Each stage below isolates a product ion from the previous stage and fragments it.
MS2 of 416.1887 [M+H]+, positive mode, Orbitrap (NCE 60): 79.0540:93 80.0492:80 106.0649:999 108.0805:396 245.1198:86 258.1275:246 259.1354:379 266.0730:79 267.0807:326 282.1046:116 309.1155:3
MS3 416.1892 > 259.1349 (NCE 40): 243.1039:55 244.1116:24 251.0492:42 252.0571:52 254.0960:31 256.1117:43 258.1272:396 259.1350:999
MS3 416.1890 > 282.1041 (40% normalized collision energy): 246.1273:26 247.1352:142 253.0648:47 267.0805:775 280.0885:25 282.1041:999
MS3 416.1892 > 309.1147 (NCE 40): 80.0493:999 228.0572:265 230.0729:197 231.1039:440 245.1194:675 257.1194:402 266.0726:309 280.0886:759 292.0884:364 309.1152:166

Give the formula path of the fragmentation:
C26H27ClN3+ -(C7H10ClN2)-> C19H17N+
C26H27ClN3+ -(C8H10N2)-> C18H17ClN+
C26H27ClN3+ -(C7H9N)-> C19H18ClN2+
FORMULA	C26H26ClN3
CLASS	Organoheterocyclic compounds > Benzocycloheptapyridines
SMILES	Cc1cncc(CN2CCC(=C3c4ccc(Cl)cc4CCc4cccnc43)CC2)c1
NAME	Rupatadine
